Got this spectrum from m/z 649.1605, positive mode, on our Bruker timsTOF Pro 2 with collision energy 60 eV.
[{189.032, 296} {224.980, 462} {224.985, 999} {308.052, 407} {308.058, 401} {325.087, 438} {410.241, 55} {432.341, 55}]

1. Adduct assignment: [2M+H]+
2. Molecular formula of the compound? C12H15F3N2O3S
